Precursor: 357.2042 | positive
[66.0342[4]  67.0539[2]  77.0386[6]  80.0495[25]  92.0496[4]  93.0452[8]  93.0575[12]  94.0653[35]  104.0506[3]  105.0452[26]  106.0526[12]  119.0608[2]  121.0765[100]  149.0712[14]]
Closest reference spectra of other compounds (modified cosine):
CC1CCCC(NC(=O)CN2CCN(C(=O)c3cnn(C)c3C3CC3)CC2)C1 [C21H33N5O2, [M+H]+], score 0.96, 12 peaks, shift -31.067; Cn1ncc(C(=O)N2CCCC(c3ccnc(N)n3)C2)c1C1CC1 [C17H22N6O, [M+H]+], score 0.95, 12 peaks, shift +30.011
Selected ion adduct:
[M+H]+
Neutral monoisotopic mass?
356.1961
MolecularFormula:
C18H24N6O2
Q: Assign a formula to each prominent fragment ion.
149.0712 C8H9N2O+; 121.0765 C7H9N2+; 106.0526 C6H6N2+; 105.0452 C6H5N2+; 80.0495 C5H6N+
What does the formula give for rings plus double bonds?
10
Proposed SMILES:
C(=O)(c1cnn(C)c1C1CC1)N1CCC(c2cc(O)nc(N(C)C)n2)C1
Instrument:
Bruker timsTOF Pro 2
Which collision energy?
60 eV
Collision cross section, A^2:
183.8
